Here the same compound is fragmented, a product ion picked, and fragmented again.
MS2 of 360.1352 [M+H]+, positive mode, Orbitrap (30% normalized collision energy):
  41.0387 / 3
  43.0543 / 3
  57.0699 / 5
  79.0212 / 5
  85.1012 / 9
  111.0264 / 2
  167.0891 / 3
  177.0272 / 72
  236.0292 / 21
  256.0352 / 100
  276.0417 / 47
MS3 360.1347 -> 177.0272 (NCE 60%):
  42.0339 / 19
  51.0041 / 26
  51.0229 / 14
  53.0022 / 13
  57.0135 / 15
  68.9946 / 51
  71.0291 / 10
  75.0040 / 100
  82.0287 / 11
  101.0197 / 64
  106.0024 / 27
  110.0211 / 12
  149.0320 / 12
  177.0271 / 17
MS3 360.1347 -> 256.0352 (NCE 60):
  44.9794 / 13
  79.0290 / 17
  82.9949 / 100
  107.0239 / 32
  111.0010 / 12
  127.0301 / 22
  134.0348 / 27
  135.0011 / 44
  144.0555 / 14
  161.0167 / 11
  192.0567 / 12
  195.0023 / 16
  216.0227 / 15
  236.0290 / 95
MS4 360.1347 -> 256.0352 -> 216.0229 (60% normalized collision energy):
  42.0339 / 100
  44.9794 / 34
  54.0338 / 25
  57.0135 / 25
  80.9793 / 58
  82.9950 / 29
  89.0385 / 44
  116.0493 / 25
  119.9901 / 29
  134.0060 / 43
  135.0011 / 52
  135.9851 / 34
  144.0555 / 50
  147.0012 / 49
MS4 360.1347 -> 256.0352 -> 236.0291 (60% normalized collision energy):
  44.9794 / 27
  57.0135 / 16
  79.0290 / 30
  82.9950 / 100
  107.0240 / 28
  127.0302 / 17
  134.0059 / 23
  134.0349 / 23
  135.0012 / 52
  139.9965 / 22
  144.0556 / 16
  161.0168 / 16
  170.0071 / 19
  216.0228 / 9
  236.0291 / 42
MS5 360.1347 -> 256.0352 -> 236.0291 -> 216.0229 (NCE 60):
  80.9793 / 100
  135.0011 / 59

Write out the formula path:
C16H21F3N3OS+ -(C10H17NS)-> C6H4F3N2O+
C16H21F3N3OS+ -(C6H13F)-> C10H8F2N3OS+ -(F2H2)-> C10H6N3OS+
C16H21F3N3OS+ -(C6H13F)-> C10H8F2N3OS+ -(FH)-> C10H7FN3OS+ -(FH)-> C10H6N3OS+
Based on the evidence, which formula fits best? C16H20F3N3OS. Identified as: Penthiopyrad. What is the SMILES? CC(C)CC(C)c1sccc1NC(=O)c1cn(C)nc1C(F)(F)F.
